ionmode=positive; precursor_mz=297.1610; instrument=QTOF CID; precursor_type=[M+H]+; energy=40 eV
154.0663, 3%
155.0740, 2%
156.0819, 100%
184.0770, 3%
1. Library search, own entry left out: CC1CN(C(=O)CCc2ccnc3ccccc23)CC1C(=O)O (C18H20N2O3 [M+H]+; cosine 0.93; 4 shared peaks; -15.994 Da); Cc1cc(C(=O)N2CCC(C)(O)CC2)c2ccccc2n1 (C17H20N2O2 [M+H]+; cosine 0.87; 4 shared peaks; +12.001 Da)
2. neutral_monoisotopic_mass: 296.1525
3. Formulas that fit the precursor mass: C13H23F3N2S (+1.1 ppm), C12H22F2N2O4 (-3.5 ppm), C18H20N2O2 (+4.2 ppm), C14H26ClFO3 (-5.8 ppm), C13H21ClN6 (+7.1 ppm); 25 CHNOPSFCl formulas within 10 ppm
4. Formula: C18H20N2O2
5. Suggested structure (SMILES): O=C(CCc1ccnc2ccccc12)N1CC(O)(C2CC2)C1
